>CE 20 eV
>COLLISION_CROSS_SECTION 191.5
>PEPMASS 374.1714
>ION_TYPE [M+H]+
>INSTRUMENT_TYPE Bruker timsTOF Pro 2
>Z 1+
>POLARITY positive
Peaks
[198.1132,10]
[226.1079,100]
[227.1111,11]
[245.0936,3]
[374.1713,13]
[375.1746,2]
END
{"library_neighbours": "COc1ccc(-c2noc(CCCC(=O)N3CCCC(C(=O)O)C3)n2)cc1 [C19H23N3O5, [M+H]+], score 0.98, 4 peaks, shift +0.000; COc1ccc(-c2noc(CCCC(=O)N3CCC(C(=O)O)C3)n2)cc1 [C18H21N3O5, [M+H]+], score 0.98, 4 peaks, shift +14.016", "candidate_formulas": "C10H25FN7O5P (+0.6 ppm), C19H23N3O5 (+0.9 ppm), C11H24FN5O8 (+8.7 ppm); 76 CHNOPSFCl formulas within 10 ppm", "formula": "C19H23N3O5", "fragments": "198.1132 C10H16NO3+", "rdbe": "10", "smiles": "C1(C)(C(=O)O)CCN(C(=O)CCCc2nc(-c3ccc(OC)cc3)no2)C1"}
